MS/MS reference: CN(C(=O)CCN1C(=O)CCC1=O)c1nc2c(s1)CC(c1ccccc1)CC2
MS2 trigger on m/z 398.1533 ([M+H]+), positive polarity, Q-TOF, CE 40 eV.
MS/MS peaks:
INTENSE, over 30%: m/z 245.1111 [C14H17N2S+]
MODERATE, 5 to 30%: m/z 141.0490 [C6H9N2S+] 154.0507 [C7H8NO3+] 247.1084
FAINT, up to 5%: m/z 112.0401 [C5H6NO2+] 126.0555 [C6H8NO2+] 299.1211 [C17H19N2OS+] 398.1540 [C21H24N3O3S+]
Ion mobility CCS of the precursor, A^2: 198.9
